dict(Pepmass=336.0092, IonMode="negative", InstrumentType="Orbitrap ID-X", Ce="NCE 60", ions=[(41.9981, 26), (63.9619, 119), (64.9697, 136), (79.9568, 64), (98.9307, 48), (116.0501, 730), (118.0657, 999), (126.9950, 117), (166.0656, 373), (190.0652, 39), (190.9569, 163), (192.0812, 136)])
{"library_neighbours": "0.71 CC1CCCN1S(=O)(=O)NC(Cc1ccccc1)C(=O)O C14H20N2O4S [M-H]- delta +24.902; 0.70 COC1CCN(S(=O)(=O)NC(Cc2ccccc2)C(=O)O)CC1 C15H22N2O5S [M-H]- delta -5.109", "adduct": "[M-H]-", "formula": "C15H12ClNO4S", "precursor_ion": "C15H11ClNO4S-", "fragments": "118.0657 C8H8N-, 116.0501 C8H6N-, 79.9568 O3S-, 64.9697 HO2S-, 63.9619 O2S-", "smiles": "O=S(=O)(c1ccccc1Cl)N1CCc2cccc(C(=O)O)c21"}
